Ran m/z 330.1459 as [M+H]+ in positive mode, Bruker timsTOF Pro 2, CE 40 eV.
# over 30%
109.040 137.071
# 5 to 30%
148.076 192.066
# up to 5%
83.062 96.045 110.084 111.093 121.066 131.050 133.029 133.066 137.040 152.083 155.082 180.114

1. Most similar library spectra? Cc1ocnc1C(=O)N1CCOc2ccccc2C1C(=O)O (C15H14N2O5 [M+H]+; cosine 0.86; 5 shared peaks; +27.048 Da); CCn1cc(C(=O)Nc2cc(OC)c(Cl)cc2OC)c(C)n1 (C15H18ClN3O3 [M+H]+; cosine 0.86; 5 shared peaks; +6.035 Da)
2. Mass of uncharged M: 329.1376
3. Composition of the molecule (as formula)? C17H19N3O4
4. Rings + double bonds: 10
5. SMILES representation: CCn1cc(C(=O)N2CCOc3ccccc3C2C(=O)O)c(C)n1
